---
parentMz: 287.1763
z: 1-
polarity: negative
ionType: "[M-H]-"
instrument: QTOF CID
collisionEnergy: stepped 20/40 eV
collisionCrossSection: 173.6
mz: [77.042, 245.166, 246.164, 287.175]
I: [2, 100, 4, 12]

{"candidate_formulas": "C7H22F2N8O2 (+0.7 ppm), C17H24N2O2 (-0.7 ppm), C15H23F3N2 (+7.8 ppm); 11 CHNOPSFCl formulas within 10 ppm", "formula": "C17H24N2O2", "precursor_ion": "C17H23N2O2-", "name": "N-[(1-benzylcyclobutyl)methyl]-2-(N-methylacetamido)acetamide", "smiles": "CN(CC(=O)NCC1(Cc2ccccc2)CCC1)C(C)=O"}
